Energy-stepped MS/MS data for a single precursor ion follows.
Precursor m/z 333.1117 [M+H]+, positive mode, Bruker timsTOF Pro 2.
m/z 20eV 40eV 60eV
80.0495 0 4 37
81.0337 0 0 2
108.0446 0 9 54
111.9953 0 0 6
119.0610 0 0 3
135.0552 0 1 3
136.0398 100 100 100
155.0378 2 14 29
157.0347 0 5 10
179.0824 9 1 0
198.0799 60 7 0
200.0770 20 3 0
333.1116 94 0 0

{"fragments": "198.0799 C9H13ClN3+; 155.0378 C7H8ClN2+; 136.0398 C7H6NO2+; 108.0446 C6H6NO+; 80.0495 C5H6N+", "formula": "C16H17ClN4O2", "smiles": "Cc1ccc(C(=O)N2CCN(c3ccc(Cl)cn3)CC2)c(=O)[nH]1"}
